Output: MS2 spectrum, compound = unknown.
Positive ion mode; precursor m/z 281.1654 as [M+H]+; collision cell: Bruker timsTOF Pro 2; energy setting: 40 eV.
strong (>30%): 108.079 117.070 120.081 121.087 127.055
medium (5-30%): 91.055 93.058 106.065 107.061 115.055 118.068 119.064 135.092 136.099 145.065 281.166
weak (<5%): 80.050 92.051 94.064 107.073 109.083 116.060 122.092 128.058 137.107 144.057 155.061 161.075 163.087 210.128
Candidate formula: C18H20N2O. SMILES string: CCc1cnccc1CNC(=O)C1CC1c1ccccc1.
